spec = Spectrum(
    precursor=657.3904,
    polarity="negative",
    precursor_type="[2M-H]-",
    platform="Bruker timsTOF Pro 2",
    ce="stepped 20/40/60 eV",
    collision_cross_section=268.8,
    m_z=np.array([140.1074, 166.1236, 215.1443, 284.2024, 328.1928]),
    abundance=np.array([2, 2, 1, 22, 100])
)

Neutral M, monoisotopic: 329.1991. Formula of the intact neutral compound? C20H27NO3. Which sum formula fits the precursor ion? C40H53N2O6-. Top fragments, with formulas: 328.1928 C20H26NO3-, 284.2024 C19H26NO-. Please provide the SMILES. CC1CCCC(C(=O)N2CCC(c3ccccc3C(=O)O)CC2)C1.
